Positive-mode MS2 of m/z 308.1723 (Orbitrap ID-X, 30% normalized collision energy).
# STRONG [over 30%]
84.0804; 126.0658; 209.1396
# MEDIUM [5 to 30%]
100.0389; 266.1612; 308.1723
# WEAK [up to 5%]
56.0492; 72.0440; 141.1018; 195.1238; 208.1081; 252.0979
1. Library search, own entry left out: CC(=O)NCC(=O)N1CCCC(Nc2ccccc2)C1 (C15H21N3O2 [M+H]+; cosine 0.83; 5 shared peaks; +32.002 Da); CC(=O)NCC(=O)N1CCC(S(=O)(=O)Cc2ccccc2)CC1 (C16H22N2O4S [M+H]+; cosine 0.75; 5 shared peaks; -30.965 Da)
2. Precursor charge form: [M+H]+
3. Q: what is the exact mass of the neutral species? 307.1644
4. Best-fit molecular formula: C14H21N5O3
5. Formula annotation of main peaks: 209.1396 C10H17N4O+; 126.0658 C5H8N3O+; 84.0804 C5H10N+
6. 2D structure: COc1nccnc1NC1CCN(C(=O)CNC(C)=O)CC1
7. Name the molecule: N-(2-{4-[(3-METHOXYPYRAZIN-2-YL)AMINO]PIPERIDIN-1-YL}-2-OXOETHYL)ACETAMIDE
